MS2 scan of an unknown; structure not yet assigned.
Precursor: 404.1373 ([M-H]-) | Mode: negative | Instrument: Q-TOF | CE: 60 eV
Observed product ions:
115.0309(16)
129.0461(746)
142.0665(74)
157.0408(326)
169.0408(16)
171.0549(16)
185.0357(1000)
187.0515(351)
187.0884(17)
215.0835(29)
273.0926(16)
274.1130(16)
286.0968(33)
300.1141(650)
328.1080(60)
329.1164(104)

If [M-H]- is correct, the neutral compound is 404.1373 + 1.0073 = 405.1446 Da.
The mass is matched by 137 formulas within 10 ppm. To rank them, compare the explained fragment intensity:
C18H20FN5O5 -0.7 ppm, 100%
C21H19N5O4 +2.2 ppm, 100%
C12H21FN9O4P +1.9 ppm, 99%
C19H24FN5S2 -2.8 ppm, 99%
C19H24N3O5P -1.9 ppm, 81%
Equal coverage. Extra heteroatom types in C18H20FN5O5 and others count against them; C21H19N5O4 stands (+2.2 ppm, RDBE 15).
Explained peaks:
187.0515 C10H7N2O2-, loss of C11H11N3O2
185.0357 C10H5N2O2-, loss of C11H13N3O2
157.0408 C9H5N2O-, loss of C12H13N3O3
142.0665 C10H8N-, loss of C11H10N4O4
129.0461 C8H5N2-, loss of C13H13N3O4
Which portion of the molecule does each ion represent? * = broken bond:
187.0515 *Oc1ccc(NC(*)=O)c2cccnc12
185.0357 *Oc1ccc(NC(*)=O)c2cccnc12
157.0408 *Nc1ccc(O*)c2ncccc12
Spectrum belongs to methyl 2-{[5-(1-ethyl-1H-1,2,3-benzotriazole-5-amido)quinolin-8-yl]oxy}acetate (C21H19N5O4); structure given as CCn1nnc2cc(C(=O)Nc3ccc(OCC(=O)OC)c4ncccc34)ccc21.
